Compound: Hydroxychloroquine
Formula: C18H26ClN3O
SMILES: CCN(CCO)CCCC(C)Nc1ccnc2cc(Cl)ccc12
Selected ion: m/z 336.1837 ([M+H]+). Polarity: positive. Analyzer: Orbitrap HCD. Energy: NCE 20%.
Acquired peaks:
strong (>30%): 247.0999 [C14H16ClN2+] 336.1838 [C18H27ClN3O+]
medium (5-30%): 158.1541 [C9H20NO+]
weak (<5%): 90.0914 [C4H12NO+] 164.0264 [C9H7ClN+]
